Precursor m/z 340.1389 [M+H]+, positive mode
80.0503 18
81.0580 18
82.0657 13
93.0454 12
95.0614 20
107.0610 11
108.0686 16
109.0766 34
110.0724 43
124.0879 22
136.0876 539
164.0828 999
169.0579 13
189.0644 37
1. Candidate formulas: C14H21ClF3N3O (-2.7 ppm), C15H16F3N5O (+2.7 ppm), C15H19F2N5S (-3.8 ppm), C18H15F2N5 (+6.1 ppm); 48 CHNOPSFCl formulas within 10 ppm
2. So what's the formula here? C15H16F3N5O
3. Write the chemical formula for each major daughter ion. 189.0644 C8H8F3N2+, 164.0828 C8H10N3O+, 109.0766 C6H9N2+
4. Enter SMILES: c1cc(N(C)C(=O)Cn2nc(C(F)(F)F)c3c2CCC3)nnc1C
5. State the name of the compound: N-methyl-N-(6-methylpyridazin-3-yl)-2-[3-(trifluoromethyl)-1H,4H,5H,6H-cyclopenta[c]pyrazol-1-yl]acetamide
6. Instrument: Bruker timsTOF Pro 2
7. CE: stepped 20/40/60 eV
8. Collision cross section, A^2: 172.1
